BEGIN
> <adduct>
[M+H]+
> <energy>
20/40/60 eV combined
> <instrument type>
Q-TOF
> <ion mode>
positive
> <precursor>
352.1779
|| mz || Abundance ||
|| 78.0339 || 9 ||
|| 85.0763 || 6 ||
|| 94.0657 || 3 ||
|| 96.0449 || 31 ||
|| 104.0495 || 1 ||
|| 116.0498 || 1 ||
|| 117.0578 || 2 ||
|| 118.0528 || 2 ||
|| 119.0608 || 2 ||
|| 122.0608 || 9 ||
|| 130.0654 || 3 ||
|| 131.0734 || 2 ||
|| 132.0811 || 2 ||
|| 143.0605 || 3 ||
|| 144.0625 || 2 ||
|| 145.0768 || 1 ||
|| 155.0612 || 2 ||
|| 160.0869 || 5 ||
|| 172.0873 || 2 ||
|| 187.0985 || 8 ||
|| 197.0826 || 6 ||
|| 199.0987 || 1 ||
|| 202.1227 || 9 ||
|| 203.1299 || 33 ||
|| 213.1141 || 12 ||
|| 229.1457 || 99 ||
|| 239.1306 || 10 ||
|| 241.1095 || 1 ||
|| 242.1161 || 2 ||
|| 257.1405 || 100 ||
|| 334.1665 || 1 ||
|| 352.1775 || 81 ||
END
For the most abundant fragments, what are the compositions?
257.1405 C14H17N4O+; 229.1457 C13H17N4+; 213.1141 C12H13N4+; 203.1299 C11H15N4+; 96.0449 C5H6NO+
Empirical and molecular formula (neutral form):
C19H21N5O2
What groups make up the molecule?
amide, benzene ring, pyridine
Tentative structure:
CC(Oc1cccnc1)C(=O)Nc1ccccc1-c1nc(C(C)C)n[nH]1
